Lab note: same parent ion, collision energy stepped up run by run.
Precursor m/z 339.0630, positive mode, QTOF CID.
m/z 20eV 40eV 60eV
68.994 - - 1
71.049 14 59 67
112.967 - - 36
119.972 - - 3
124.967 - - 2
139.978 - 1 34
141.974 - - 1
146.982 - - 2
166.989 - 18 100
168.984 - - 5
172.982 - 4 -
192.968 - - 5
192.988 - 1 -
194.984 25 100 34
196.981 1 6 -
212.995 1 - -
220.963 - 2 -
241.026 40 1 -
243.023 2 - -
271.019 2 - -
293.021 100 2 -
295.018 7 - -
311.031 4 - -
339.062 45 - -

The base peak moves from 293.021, C10H8F3N2O3S+, at the lowest energy to 166.989, C4H2F3N2S+, at the highest.
Q: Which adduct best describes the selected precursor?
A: [M+H]+
Q: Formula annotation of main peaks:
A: 293.021 C10H8F3N2O3S+, 241.026 C7H8F3N2O2S+, 194.984 C5H2F3N2OS+, 166.989 C4H2F3N2S+, 71.049 C4H7O+
Q: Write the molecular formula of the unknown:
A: C12H13F3N2O4S
Q: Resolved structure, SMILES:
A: FC(F)(F)c1sc(NC(=O)C2CCCO2)nc1C(=O)OCC
